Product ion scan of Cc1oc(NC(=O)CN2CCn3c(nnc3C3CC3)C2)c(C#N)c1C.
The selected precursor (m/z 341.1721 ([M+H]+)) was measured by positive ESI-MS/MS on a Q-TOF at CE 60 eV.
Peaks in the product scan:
# over 30%
122.072 124.088 136.088
# 5 to 30%
94.066 96.057 106.066 110.072 120.082 121.079 123.080 133.077 147.092 149.083 150.103 163.098 164.106
Ion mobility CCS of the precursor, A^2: 177.6
